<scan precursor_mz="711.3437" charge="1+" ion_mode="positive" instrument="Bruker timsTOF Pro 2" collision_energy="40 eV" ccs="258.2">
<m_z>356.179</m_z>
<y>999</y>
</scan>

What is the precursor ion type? [2M+H]+. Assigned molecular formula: C20H22FN3O2. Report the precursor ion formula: C40H45F2N6O4+. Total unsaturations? 11.
